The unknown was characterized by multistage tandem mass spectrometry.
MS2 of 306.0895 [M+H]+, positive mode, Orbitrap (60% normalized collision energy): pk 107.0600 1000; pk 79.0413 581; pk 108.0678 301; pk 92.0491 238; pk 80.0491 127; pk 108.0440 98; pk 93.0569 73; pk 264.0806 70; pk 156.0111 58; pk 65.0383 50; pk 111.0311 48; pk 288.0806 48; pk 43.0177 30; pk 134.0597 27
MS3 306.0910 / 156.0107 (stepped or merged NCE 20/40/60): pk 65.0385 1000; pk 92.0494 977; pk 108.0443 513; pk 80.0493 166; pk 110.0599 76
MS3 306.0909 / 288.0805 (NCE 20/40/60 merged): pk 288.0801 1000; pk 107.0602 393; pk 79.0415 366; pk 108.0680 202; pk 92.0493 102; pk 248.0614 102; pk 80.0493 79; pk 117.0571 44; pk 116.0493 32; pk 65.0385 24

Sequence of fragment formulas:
C14H16N3O3S+, minus C8H10N2O gives C6H6NO2S+
C14H16N3O3S+, minus H2O gives C14H14N3O2S+
1. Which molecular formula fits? C14H15N3O3S
2. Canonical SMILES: C(NS(=O)(=O)c1ccc(NC(C)=O)cc1)c1cccnc1
